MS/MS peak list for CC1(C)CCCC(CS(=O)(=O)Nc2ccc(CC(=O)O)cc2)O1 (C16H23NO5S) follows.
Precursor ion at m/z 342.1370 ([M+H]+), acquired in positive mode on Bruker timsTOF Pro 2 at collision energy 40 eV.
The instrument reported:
strong (>30%): 106.0657 [C7H8N+] 150.0552 [C8H8NO2+] 151.0631 [C8H9NO2+] 198.0222 [C8H8NO3S+]
medium (5-30%): 67.0549 [C5H7+] 81.0699 [C6H9+] 94.0662 [C6H8N+] 104.0497 [C7H6N+] 109.1015 [C8H13+] 122.0601 [C7H8NO+] 152.0718 [C8H10NO2+] 153.0237 166.0497 278.1175
weak (<5%): 79.0537 [C6H7+] 120.0836 131.0749 132.0460 [C8H6NO+] 162.0362 208.0422
CCS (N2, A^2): 184.3
